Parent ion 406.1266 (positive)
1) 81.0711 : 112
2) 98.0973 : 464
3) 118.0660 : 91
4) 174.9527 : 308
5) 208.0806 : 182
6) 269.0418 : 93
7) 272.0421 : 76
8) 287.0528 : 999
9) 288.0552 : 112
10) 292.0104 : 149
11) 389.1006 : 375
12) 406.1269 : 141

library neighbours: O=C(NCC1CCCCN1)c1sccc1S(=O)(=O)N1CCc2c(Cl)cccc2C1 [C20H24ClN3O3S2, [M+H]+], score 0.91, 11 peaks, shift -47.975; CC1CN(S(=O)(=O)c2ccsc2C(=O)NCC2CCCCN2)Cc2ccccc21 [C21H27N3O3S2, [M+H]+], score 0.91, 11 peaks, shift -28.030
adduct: [M+H]+
candidate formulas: C19H23N3O3S2 (+3.1 ppm), C18H25ClFNO4S (+4.0 ppm), C14H21FN5O6P (-5.0 ppm), C13H28NO9PS (-7.2 ppm); 157 CHNOPSFCl formulas within 10 ppm
formula: C19H23N3O3S2
fragments: 389.1006 C19H21N2O3S2+, 174.9527 C5H3O3S2+, 98.0973 C6H12N+
smiles: c1cc(S(=O)(=O)N2Cc3ccccc3C2)c(C(=O)NCC2CCCCN2)s1
instrument: Bruker timsTOF Pro 2
collision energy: 40 eV
ccs: 193.3
